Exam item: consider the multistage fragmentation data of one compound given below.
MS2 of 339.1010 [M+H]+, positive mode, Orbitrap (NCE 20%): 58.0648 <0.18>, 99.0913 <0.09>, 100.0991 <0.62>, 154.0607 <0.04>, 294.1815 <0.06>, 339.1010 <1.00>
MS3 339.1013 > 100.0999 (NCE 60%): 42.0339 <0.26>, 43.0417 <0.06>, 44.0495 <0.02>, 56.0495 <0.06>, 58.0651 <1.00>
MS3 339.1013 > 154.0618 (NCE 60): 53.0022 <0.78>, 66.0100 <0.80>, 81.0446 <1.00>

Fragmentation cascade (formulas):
C15H19N2O5S+ -(C10H7O5S)-> C5H12N2+
What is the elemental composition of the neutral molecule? C15H18N2O5S. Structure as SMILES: Cc1c(C(=O)O)oc2ccc(S(=O)(=O)N3CCN(C)CC3)cc12.
